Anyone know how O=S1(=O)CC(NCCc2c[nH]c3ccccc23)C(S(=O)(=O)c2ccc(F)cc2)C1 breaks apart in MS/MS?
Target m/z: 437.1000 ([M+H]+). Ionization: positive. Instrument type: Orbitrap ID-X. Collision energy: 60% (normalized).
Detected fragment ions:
117.0694 8, 132.0803 11, 143.0726 5, 144.0803 100
167.0851 4
